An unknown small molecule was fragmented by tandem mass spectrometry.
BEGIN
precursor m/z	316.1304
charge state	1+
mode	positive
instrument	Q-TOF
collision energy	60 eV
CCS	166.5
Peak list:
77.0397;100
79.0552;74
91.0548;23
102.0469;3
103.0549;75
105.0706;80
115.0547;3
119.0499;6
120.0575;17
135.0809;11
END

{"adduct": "[M+H]+", "neutral_mass": "315.1219", "precursor_ion": "C16H18N3O4+", "formula": "C16H17N3O4", "smiles": "COc1ccccc1CCN(C)C(=O)c1cnc(C(=O)O)cn1"}
